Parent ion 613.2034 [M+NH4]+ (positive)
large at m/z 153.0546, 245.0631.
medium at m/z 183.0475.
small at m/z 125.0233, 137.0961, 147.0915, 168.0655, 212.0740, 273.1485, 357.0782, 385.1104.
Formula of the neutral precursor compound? C31H33NO7S2. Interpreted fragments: 245.0631 C14H13O2S+, 212.0740 C10H14NO2S+, 183.0475 C9H11O2S+, 168.0655 C8H10NO3+, 153.0546 C8H9O3+, 125.0233 C6H5O3+. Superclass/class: Benzene and substituted derivatives / Biphenyls and derivatives. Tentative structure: c1(-c2cccc(S(C)(=O)=O)c2)ccc(CN(Cc2ccc(C(=O)OCC)o2)S(=O)(=O)c2c(C)cc(C)cc2C)cc1. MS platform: Orbitrap ID-X. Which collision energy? NCE 20%.
